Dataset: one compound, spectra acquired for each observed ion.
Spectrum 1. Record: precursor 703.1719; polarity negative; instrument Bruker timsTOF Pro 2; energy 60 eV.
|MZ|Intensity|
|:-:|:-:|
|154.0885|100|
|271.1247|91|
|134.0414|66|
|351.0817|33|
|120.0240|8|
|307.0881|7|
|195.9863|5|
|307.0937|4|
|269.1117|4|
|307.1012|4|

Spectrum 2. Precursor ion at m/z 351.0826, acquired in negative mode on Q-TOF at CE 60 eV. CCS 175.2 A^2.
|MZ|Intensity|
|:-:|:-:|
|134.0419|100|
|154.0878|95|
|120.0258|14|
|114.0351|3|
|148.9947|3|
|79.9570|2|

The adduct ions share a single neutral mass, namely 352.0896 from 703.1719 as [2M-H]-; 352.0899 from 351.0826 as [M-H]-.
formula	C16H17FN2O4S
fragments	from the [2M-H]- precursor, 134.0414 C8H5FN-
smiles	N#Cc1cc(F)ccc1CS(=O)(=O)N1CC2CCCC2C1C(=O)O
